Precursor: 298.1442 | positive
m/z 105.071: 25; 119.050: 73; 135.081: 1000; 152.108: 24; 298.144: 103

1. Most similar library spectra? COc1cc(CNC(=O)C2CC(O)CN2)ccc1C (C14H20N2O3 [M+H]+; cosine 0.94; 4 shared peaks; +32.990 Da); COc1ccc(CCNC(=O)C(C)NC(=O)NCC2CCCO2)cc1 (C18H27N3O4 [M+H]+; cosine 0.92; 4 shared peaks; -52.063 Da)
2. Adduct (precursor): [M+H]+
3. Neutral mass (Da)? 297.1365
4. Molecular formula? C18H19NO3
5. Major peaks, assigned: 135.081 C9H11O+; 119.050 C8H7O+
6. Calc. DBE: 10
7. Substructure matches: amide, methoxy, benzene ring
8. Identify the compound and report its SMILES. COc1ccc(CCNC(=O)C2Cc3ccccc3O2)cc1
9. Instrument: Bruker timsTOF Pro 2
10. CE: 20 eV
11. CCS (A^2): 168.9
